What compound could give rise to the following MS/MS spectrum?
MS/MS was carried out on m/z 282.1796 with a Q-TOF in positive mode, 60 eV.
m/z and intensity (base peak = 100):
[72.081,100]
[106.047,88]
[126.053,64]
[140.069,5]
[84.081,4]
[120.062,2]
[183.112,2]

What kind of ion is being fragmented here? [M+H]+. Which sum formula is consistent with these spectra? C12H22F3N3O. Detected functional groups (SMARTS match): amide, primary amine, tertiary amine, piperazine, trifluoromethyl. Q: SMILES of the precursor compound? CC(C)C(N)C(=O)N1CCN(CC(F)(F)F)C(C)C1.
